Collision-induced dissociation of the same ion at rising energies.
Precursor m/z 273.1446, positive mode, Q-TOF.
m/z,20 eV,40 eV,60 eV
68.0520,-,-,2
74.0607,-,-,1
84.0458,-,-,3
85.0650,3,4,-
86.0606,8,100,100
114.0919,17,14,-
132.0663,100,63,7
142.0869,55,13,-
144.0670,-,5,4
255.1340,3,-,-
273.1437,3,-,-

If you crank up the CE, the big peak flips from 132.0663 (C5H10NO3+) to 86.0606 (C4H8NO+).
- Ion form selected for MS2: [M+H]+
- What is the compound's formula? C12H20N2O5
- 2D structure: CC(C)(C)C(=O)NCC(=O)N1CCOC(C(=O)O)C1
